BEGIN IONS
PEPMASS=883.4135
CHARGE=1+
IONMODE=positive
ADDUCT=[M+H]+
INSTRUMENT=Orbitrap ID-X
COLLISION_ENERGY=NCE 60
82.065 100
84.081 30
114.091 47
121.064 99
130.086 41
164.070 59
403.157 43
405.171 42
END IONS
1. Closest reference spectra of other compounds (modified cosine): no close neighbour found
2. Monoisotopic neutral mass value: 882.4065
3. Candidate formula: C49H54N8O8
4. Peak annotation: 164.070 C9H10NO2+; 130.086 C6H12NO2+; 114.091 C6H12NO+; 84.081 C5H10N+; 82.065 C5H8N+
5. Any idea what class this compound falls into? Organoheterocyclic compounds > Naphthopyrans
6. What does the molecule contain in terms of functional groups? amide; methoxy; carbamate; benzene ring; pyrrolidine; imidazole
7. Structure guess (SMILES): COCC1CC(c2ncc(-c3ccc4c(c3)COc3cc5c(ccc6[nH]c(C7CCC(C)N7C(=O)C(NC(=O)OC)C(C)C)nc65)cc3-4)[nH]2)N(C(=O)C(NC(=O)OC)c2ccccc2)C1
8. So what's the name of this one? Velpatasvir
